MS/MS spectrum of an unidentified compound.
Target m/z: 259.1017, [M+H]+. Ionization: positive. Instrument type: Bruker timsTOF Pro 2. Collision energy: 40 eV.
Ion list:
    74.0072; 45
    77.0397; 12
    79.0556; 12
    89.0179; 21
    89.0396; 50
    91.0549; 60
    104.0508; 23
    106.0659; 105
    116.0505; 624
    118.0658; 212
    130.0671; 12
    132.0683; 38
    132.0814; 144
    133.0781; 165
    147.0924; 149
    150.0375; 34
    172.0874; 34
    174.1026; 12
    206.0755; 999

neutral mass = 258.0939
precursor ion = C13H15N4S+
fragments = 206.0755 C10H12N3S+, 172.0874 C10H10N3+, 91.0549 C7H7+, 89.0396 C7H5+
formula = C13H14N4S
rdbe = 9
groups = nitrile, thioether, benzene ring
smiles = C(CC#N)Sc1nnc(-c2ccccc2C)n1C
